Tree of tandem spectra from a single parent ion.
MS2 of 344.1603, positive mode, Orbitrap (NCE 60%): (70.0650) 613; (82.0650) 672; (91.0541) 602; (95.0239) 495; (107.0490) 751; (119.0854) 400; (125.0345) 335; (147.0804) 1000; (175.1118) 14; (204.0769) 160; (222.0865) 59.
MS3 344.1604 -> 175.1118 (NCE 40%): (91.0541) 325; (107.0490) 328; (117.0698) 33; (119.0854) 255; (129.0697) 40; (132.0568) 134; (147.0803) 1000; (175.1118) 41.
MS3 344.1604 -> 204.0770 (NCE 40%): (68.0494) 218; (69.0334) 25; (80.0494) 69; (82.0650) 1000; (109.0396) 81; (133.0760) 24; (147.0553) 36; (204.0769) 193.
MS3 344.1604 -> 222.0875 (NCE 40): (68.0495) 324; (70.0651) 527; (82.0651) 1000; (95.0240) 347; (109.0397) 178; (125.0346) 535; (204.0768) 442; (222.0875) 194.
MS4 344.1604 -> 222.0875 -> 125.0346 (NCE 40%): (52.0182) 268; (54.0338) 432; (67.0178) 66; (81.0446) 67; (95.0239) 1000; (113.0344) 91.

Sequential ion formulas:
C18H22N3O4+ -(C6H7N3O3)-> C12H15O+
C18H22N3O4+ -(C8H12O2)-> C10H10N3O2+
C18H22N3O4+ -(C8H10O)-> C10H12N3O3+ -(C5H7NO)-> C5H5N2O2+
- Adduct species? [M+H]+
- What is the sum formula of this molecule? C18H21N3O4
- Structure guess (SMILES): CCOc1ccc(C2CCCN2C(=O)Cn2ccc(C(=O)O)n2)cc1
